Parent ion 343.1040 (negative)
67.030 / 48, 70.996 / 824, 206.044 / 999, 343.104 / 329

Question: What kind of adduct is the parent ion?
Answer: [M-H]-
Question: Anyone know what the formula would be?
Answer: C17H17FN4OS
Question: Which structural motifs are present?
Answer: amide, benzene ring, imidazole, thiazole, aryl fluoride
Question: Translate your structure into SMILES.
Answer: Cc1nc(Cc2ccc(F)cc2)sc1C(=O)NCCn1ccnc1
Question: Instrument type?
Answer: Bruker timsTOF Pro 2
Question: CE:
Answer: stepped 20/40/60 eV
Question: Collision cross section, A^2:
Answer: 190.0
